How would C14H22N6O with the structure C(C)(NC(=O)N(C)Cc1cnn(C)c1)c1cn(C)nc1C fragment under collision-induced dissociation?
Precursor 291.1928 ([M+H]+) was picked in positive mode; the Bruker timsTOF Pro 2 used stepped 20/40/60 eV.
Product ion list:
Tall: 95.061 [C5H7N2+]	123.092 [C7H11N2+]	166.098 [C8H12N3O+]. Medium: 70.029 [C3H4NO+]	97.076 [C5H9N2+]	195.124 [C9H15N4O+]	291.193 [C14H23N6O+]. Short: 82.066	83.061 [C4H7N2+]	113.071 [C5H9N2O+]	126.103 [C6H12N3+]	138.103 [C7H12N3+]	152.082 [C7H10N3O+].
CCS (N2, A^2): 167.4
